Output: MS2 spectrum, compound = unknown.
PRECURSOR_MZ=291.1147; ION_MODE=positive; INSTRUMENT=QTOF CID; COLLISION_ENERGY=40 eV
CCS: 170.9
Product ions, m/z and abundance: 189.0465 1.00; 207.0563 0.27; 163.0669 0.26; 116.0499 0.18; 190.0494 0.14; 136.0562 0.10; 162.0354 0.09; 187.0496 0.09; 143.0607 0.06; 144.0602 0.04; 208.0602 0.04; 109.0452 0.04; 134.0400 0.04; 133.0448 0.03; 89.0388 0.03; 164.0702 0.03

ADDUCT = [M+H]+
FORMULA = C15H15FN2O3
SMILES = O=C(OC1CCOCC1)c1c[nH]nc1-c1ccccc1F
